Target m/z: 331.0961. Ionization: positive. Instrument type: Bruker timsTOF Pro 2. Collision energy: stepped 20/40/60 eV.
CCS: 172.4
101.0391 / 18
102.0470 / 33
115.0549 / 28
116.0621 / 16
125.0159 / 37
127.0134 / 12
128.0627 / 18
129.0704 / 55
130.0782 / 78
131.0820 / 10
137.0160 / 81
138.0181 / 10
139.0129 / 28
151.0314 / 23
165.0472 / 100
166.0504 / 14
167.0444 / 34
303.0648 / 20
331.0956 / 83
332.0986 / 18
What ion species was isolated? [M+H]+
Formula: C16H15ClN4O2
Annotate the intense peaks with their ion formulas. 165.0472 C10H10Cl+, 151.0314 C9H8Cl+, 137.0160 C8H6Cl+, 130.0782 C10H10+, 129.0704 C10H9+, 125.0159 C7H6Cl+, 115.0549 C9H7+, 102.0470 C8H6+
Best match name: 5-[1-(3-chlorophenyl)cyclobutyl]-3-[(5-methyl-1,2,4-oxadiazol-3-yl)methyl]-1,2,4-oxadiazole
Deduced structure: Cc1nc(Cc2noc(C3(c4cccc(Cl)c4)CCC3)n2)no1
